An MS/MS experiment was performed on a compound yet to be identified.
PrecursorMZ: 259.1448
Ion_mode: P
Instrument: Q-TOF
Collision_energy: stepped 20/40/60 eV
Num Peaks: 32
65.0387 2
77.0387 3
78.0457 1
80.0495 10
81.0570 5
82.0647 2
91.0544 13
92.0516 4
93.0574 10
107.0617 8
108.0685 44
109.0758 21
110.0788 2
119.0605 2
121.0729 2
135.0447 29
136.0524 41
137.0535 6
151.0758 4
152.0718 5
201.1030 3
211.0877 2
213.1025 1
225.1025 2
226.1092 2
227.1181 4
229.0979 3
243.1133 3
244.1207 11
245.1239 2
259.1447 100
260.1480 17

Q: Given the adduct [M+H]+, what is the neutral mass? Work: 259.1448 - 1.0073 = 258.1375 Da.
13 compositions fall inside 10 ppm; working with C15H18N2O2 (+2.7 ppm; RDBE 8).
Peak-by-peak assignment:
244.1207 C14H16N2O2+, loss of a methyl radical (CH3)
152.0718 C8H10NO2+, loss of C7H9N
136.0524 C8H8O2+, loss of C7H11N2
135.0447 C8H7O2+, loss of C7H12N2
108.0685 C6H8N2+, loss of C9H11O2
107.0617 C6H7N2+, loss of C9H12O2
93.0574 C6H7N+, loss of C9H12NO2
91.0544 C7H7+, loss of C8H12N2O2; benzyl/tropylium
80.0495 C5H6N+, loss of C10H13NO2
Identified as COc1cccc(CNc2cccnc2C)c1OC (molecular formula C15H18N2O2).
